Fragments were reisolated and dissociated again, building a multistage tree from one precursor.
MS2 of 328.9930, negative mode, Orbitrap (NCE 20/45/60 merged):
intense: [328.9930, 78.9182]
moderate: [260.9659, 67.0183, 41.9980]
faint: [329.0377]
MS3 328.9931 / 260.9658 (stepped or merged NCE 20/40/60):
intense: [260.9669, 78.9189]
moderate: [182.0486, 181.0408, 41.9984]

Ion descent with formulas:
C15H10BrN2O2-, minus C4H4O gives C11H6BrN2O-
1. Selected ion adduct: [M-H]-
2. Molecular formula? C15H11BrN2O2
3. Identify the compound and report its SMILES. Cc1cc(NC(=O)c2ccco2)c2cc(Br)ccc2n1
4. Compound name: N-(6-bromo-2-methylquinolin-4-yl)furan-2-carboxamide
